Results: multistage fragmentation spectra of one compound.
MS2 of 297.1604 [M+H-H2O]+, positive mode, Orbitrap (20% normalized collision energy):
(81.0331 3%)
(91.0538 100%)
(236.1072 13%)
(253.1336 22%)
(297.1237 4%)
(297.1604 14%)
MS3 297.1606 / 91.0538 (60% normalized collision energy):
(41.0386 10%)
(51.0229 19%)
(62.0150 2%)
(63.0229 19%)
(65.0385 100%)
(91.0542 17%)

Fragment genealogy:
C18H21N2O2+, minus C11H14N2O2 gives C7H7+
FORMULA: C18H22N2O3
SMILES: N#CCCN(Cc1ccccc1)C(=O)C1CCCCC1C(=O)O
